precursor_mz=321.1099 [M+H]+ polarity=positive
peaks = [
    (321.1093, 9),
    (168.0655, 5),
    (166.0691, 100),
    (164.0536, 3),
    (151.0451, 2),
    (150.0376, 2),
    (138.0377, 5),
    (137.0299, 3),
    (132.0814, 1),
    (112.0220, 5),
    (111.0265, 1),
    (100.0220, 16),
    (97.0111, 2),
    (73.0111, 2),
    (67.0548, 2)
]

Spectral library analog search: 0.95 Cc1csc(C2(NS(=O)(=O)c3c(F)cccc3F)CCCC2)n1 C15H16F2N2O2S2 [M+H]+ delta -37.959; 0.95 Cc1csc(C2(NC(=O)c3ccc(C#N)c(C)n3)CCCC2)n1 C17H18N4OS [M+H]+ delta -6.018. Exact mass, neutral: 320.1017. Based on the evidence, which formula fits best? C16H20N2OS2. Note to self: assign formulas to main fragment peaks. 166.0691 C9H12NS+, 164.0536 C9H10NS+, 138.0377 C7H8NS+, 112.0220 C5H6NS+, 100.0220 C4H6NS+. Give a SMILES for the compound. Cc1csc(C2(NC(=O)CCc3ccsc3)CCCC2)n1. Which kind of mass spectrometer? Bruker timsTOF Pro 2. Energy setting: stepped 20/40/60 eV. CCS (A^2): 168.8.
